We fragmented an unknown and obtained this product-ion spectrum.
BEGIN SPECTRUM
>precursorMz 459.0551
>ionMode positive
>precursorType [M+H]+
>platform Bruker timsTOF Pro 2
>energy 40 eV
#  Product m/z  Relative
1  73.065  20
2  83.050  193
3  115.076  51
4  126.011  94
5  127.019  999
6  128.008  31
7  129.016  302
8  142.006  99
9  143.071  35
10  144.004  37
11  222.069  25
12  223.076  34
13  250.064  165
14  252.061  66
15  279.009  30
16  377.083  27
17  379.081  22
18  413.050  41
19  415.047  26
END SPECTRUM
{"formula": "C19H20Cl2N2O5S", "groups": "carboxylic acid; amide; aniline nitrogen; sulfonamide; benzene ring; aryl chloride", "smiles": "CC(C)(CC(=O)O)CC(=O)Nc1ccc(Cl)c(S(=O)(=O)Nc2cccc(Cl)c2)c1"}
